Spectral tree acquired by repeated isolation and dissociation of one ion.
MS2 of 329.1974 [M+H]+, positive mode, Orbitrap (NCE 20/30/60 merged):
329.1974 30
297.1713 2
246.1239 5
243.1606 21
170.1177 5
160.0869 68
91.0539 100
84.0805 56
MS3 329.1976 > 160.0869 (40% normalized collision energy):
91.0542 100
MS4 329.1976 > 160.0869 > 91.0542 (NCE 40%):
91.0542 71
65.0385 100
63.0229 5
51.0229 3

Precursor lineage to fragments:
C18H25N4O2+ -(C9H15NO2)-> C9H10N3+ -(C2H3N3)-> C7H7+
Proposed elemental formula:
C18H24N4O2
SMILES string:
n1ncn(Cc2ccccc2)c1C1CCCCN1C(=O)CCOC
Compound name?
1-[2-(4-BENZYL-4H-1,2,4-TRIAZOL-3-YL)PIPERIDIN-1-YL]-3-METHOXYPROPAN-1-ONE
